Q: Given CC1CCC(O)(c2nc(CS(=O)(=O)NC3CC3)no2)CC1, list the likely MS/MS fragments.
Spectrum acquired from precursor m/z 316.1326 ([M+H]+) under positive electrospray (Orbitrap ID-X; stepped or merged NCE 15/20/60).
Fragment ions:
s 30-100%: [56.0492, 57.0570, 67.0538, 70.0648, 95.0851, 112.0865, 234.1599, 298.1218]
